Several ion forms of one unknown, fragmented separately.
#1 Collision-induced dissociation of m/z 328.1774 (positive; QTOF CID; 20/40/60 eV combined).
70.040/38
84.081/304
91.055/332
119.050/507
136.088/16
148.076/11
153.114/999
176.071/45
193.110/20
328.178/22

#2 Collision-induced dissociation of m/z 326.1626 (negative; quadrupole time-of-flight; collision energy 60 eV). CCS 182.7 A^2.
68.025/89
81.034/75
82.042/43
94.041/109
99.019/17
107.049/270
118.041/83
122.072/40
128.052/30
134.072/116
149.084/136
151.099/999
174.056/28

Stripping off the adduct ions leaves 327.1701 from 328.1774 as [M+H]+; 327.1699 from 326.1626 as [M-H]-.
Elemental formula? C17H21N5O2. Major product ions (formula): from the [M+H]+ precursor, 176.071 C10H10NO2+, 153.114 C7H13N4+, 119.050 C8H7O+, 91.055 C7H7+, 84.081 C5H10N+. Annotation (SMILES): Cc1ccccc1C(=O)NCC(=O)N1CCCCC1c1nc[nH]n1.
